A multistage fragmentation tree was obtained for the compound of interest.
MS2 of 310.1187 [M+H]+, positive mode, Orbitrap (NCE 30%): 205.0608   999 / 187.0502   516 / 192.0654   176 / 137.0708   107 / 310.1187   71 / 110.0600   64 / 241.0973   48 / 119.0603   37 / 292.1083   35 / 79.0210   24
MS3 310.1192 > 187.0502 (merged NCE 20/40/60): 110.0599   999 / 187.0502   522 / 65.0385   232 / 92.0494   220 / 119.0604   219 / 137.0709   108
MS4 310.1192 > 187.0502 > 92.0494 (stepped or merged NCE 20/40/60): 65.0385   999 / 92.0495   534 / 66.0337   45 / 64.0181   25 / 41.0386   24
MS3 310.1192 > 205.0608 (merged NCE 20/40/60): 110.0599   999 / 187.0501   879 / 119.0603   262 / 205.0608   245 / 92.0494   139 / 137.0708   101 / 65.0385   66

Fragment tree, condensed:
C17H16N3O3+ -(C7H9NO)-> C10H7N2O2+ -(C4HNO2)-> C6H6N+
FORMULA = C17H15N3O3
SMILES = COc1ccc(NC(=O)c2cnc3c(C)cccn3c2=O)cc1
